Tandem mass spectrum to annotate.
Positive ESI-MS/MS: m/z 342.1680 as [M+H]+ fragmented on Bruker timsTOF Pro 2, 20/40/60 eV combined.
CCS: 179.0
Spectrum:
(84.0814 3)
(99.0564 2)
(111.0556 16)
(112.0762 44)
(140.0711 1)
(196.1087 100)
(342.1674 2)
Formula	C16H19N7O2
Name	(2R,6R)-2-methyl-6-(5-methyl-1,3,4-oxadiazol-2-yl)-4-[(1-phenyl-1H-1,2,3,4-tetrazol-5-yl)methyl]morpholine
Smiles	o1c(C)nnc1C1CN(Cc2nnnn2-c2ccccc2)CC(C)O1
